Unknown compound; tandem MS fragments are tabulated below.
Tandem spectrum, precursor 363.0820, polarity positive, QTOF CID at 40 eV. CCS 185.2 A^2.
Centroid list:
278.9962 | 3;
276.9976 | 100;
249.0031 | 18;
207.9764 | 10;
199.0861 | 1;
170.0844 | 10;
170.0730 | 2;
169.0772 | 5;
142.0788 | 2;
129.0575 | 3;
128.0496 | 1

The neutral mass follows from [M+H]+ as 363.0820 - 1.0073 = 362.0747 Da.
Elemental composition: C16H19BrN4O, +1.4 ppm, RDBE 9.
Identify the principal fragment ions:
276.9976 C12H10BrN2O+, loss of C4H10N2
249.0031 C11H10BrN2+, loss of C5H10N2O
170.0844 C11H10N2+, loss of C5H10BrN2O
169.0772 C11H9N2+, loss of C5H11BrN2O
129.0575 C9H7N+, loss of C7H13BrN3O
Putative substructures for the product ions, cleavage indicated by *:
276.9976 *C(=O)c1ccc(-n2nc(C)c(Br)c2C)cc1
249.0031 *c1ccc(-n2nc(C)c(Br)c2C)cc1
170.0844 *c1ccc(-n2nc(C)c(*)c2C)cc1
169.0772 *c1ccc(-n2nc(C)c(*)c2C)cc1
Compound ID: (3S)-1-[4-(4-bromo-3,5-dimethyl-1H-pyrazol-1-yl)benzoyl]pyrrolidin-3-amine; molecular formula C16H19BrN4O; SMILES Cc1nn(-c2ccc(C(=O)N3CCC(N)C3)cc2)c(C)c1Br
